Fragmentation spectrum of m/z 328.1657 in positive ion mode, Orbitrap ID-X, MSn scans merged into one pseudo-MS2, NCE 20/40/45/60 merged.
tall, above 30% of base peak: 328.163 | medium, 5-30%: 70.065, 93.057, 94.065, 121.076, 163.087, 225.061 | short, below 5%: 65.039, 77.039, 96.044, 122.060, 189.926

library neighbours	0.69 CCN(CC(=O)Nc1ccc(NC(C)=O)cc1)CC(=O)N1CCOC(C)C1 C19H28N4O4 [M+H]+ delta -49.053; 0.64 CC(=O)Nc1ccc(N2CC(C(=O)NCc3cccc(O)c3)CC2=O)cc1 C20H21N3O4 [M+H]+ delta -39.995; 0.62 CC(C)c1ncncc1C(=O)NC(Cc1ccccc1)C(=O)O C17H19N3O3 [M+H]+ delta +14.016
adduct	[M+H]+
formula	C18H21N3O3
